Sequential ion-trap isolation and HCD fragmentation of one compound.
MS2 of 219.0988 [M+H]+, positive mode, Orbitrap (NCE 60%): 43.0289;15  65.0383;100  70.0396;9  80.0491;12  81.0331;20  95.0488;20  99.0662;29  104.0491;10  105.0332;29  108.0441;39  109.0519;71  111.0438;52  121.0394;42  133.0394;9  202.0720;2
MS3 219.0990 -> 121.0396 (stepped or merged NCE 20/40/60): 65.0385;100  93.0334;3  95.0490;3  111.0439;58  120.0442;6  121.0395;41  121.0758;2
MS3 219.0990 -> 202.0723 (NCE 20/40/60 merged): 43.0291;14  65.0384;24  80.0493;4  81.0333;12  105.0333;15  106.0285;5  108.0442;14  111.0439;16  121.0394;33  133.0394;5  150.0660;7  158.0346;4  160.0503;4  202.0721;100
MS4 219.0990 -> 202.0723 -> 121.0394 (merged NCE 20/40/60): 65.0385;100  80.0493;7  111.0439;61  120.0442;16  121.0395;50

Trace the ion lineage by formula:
C9H11N6O+ -(C3H6N4)-> C6H5N2O+
C9H11N6O+ -(H3N)-> C9H8N5O+ -(C3H3N3)-> C6H5N2O+
{"formula": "C9H10N6O", "smiles": "Nc1n[nH]c(N)c1N=Nc1ccc(O)cc1"}
